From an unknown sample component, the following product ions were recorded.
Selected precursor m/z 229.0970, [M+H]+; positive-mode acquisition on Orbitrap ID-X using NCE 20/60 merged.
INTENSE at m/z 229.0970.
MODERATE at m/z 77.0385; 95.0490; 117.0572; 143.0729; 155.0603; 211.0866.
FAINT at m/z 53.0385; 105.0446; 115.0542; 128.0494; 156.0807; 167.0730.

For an [M+H]+ ion, the uncharged species has mass 229.0970 - 1.0073 = 228.0897 Da.
Within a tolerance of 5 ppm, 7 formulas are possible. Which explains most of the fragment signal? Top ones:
C13H12N2O2 -0.7 ppm, 100%
C5H14ClFN6O -1.9 ppm, 46%
C8H13ClN6 +3.1 ppm, 40%
C6H12N8S -3.7 ppm, 13%
m/z 167.0730 is explained by C13H12N2O2 as C12H9N+; no subformula of C5H14ClFN6O matches it.
Taking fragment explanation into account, C13H12N2O2 ranks highest (-0.7 ppm; RDBE 9).
Here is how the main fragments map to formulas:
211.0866 C13H11N2O+, loss of water (H2O)
155.0603 C10H7N2+, loss of C3H6O2 (methyl acetate or propionic acid)
105.0446 C6H5N2+, loss of C7H8O2
77.0385 C6H5+, loss of C7H8N2O2; phenyl
Candidate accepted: c1(C(=O)O)nn(-c2ccccc2)c2c1CCC2, C13H12N2O2.
